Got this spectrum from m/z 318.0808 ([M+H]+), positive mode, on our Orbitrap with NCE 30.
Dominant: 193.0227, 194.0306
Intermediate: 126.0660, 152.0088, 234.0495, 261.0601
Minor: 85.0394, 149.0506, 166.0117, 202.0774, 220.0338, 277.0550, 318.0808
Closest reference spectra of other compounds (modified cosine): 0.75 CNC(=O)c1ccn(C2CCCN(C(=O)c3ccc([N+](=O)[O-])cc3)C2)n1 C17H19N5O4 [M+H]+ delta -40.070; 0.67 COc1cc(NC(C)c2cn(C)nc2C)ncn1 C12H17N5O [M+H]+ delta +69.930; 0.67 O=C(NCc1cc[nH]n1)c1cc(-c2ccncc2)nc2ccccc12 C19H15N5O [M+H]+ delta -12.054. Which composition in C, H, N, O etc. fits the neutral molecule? C14H12FN5OS. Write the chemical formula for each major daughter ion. 234.0495 C11H9FN3S+, 194.0306 C9H7FN2S+, 193.0227 C9H6FN2S+, 126.0660 C5H8N3O+, 85.0394 C3H5N2O+. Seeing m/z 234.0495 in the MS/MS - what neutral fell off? C3H4N2O. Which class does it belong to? Organoheterocyclic compounds > Azoles > Thiazoles. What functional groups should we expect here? benzene ring; thiazole; aryl fluoride. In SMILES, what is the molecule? CC(=NNc1nc(-c2ccc(F)cc2)cs1)c1nonc1C.
